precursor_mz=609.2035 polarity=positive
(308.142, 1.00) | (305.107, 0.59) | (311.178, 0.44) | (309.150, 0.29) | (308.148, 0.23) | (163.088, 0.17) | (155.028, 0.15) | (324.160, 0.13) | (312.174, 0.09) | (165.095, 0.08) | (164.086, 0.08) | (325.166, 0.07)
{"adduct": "[2M+H]+", "formula": "C16H17ClN2O2", "groups": "amide, methoxy, aniline nitrogen, benzene ring, aryl chloride", "smiles": "COc1ccc(Cl)cc1CNc1cc(C)cc(C(N)=O)c1", "instrument": "Bruker timsTOF Pro 2", "collision_energy": "20 eV", "ccs": "232.6"}
